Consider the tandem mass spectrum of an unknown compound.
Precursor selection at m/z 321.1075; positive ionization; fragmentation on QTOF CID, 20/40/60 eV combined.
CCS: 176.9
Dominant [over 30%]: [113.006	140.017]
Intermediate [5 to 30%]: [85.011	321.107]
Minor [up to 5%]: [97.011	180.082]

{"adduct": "[M+H]+", "formula": "C16H17FN2O2S", "smiles": "c1sc(CN2CCC(Oc3ccc(F)cc3)C2)cc1C(N)=O"}
